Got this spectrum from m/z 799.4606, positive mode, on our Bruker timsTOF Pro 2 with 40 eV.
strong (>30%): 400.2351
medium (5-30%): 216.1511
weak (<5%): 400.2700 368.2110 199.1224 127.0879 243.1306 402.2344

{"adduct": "[2M+H]+", "formula": "C21H29N5O3", "fragments": "400.2351 C21H30N5O3+; 216.1511 C13H18N3+", "smiles": "COC(=O)N1CCC(NC(=O)Nc2cnn(-c3ccccc3C)c2C(C)C)CC1"}
